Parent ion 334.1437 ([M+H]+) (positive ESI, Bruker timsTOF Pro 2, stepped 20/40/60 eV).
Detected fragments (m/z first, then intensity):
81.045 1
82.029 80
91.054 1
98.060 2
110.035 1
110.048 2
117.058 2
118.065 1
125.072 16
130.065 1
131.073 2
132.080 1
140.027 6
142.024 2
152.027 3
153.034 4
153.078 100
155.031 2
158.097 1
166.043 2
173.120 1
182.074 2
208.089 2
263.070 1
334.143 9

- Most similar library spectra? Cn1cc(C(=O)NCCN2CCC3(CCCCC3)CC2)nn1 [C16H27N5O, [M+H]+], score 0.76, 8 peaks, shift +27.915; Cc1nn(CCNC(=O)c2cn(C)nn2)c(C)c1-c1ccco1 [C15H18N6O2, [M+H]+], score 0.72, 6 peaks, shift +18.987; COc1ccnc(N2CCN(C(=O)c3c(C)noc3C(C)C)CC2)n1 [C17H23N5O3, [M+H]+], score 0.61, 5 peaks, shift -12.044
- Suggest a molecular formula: C16H20ClN5O
- Calc. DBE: 9
- Annotation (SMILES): N1(c2ccc(Cl)cc2)CCN(C(=O)c2cn(C)nn2)C(C)(C)C1
